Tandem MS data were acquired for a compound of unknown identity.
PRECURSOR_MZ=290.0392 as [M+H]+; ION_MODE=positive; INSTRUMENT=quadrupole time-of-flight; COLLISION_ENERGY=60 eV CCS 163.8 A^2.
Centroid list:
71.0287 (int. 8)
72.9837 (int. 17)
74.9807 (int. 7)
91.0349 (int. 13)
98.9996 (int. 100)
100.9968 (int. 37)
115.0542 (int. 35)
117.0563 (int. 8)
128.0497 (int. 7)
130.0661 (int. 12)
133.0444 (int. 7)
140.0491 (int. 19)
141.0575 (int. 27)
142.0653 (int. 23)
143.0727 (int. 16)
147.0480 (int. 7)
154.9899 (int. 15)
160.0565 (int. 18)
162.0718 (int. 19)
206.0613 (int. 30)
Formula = C12H10ClF2NO3
Smiles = CC1(C(=O)Nc2ccc(Cl)c(C(=O)O)c2)CC1(F)F
Name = 2-chloro-5-(2,2-difluoro-1-methylcyclopropaneamido)benzoic acid
